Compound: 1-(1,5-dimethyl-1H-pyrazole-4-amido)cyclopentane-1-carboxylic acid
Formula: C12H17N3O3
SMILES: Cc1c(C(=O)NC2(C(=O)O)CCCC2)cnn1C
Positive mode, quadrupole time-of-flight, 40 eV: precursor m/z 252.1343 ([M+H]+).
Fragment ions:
mass	norm. int.
82.0292	821
84.0449	22
84.0808	44
95.0611	47
97.0766	357
99.0558	32
109.0399	61
123.0558	999
123.0922	68
134.0603	20
140.0823	227
141.0671	21
187.0863	36
189.1033	161
206.1296	183
CCS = 162.2
